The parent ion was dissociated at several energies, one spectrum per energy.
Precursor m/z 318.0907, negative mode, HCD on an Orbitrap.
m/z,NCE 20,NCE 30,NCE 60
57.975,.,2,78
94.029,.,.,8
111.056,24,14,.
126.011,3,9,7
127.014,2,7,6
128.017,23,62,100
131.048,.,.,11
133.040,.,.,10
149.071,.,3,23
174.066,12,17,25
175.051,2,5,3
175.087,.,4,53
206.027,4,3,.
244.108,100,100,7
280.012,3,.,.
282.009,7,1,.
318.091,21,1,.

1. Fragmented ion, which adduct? [M-H]-
2. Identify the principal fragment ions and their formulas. 175.087 C10H11N2O-, 149.071 C8H9N2O-, 128.017 C5H6NOS-, 57.975 CNS-
3. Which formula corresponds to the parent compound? C15H17N3O3S
4. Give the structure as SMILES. CC(=O)Nc1ccc(NC(=O)CSc2nc(C)c(C)o2)cc1
5. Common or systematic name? N-[4-(acetylamino)phenyl]-2-[(4,5-dimethyl-1,3-oxazol-2-yl)sulfanyl]acetamide
